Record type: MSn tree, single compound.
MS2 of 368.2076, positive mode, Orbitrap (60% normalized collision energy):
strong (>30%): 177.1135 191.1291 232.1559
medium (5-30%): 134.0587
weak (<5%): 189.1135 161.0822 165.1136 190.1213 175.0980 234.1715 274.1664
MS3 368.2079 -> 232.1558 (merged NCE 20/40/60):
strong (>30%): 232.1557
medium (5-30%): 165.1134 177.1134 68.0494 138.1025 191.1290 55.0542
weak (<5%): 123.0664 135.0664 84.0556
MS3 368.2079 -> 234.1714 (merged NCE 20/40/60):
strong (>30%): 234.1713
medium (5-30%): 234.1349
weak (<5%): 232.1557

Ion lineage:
C20H26N5O2+ -(C8H8O2)-> C12H18N5+
C20H26N5O2+ -(C8H6O2)-> C12H20N5+
- Ion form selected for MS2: [M+H]+
- What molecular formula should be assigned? C20H25N5O2
- Putative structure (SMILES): CCC1CN2C=NC(N3CCN(C(=O)COc4ccccc4)CC3)=CC2=N1
- Exam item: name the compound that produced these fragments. 1-(4-{2-ETHYL-2H,3H-IMIDAZO[1,2-C]PYRIMIDIN-7-YL}PIPERAZIN-1-YL)-2-PHENOXYETHAN-1-ONE
